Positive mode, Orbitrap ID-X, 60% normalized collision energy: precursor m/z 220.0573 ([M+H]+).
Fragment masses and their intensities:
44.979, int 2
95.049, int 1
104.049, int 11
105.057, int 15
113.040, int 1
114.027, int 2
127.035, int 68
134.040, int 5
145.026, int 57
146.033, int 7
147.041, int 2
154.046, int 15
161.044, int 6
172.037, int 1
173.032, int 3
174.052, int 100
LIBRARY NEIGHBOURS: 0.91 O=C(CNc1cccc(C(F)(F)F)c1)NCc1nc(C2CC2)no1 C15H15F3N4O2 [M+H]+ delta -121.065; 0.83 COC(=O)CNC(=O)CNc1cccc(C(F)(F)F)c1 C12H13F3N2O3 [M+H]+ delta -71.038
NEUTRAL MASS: 219.0507
FORMULA: C9H8F3NO2
FRAGMENTS: 174.052 C8H7F3N+; 145.026 C7H4F3+; 127.035 C7H5F2+
GROUPS: carboxylic acid; aniline nitrogen; benzene ring; trifluoromethyl
SMILES: c1ccc(C(F)(F)F)cc1NCC(=O)O
